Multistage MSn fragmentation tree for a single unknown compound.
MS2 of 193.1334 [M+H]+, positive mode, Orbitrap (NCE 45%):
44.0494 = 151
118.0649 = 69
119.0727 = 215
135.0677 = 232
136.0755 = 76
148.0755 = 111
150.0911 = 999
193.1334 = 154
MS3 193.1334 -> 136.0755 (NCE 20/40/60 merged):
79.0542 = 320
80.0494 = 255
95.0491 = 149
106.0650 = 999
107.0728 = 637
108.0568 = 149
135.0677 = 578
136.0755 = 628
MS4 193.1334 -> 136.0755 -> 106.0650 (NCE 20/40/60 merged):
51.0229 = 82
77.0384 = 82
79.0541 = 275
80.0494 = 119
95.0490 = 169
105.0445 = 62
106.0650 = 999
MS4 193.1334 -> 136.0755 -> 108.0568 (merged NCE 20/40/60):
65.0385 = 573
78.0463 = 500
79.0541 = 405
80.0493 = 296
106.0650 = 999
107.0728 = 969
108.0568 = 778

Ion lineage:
C11H17N2O+ -(C3H7N)-> C8H10NO+ -(CH2O)-> C7H8N+
C11H17N2O+ -(C3H7N)-> C8H10NO+ -(CH2N)-> C7H8O+
Question: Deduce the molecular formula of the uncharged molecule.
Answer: C11H16N2O
Question: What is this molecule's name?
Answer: 1-(3-Methoxyphenyl)piperazine
Question: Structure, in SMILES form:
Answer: COc1cccc(N2CCNCC2)c1
